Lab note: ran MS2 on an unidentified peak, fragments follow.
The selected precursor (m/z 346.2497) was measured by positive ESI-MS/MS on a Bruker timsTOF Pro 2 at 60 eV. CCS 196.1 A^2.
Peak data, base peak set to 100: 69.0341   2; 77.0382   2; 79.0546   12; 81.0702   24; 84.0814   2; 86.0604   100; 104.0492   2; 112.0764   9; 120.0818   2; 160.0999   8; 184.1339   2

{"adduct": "[M+H]+", "formula": "C20H31N3O2", "smiles": "O=C(CCCN1CCN(c2ccccc2)CC1)NC1CCC(O)CC1"}
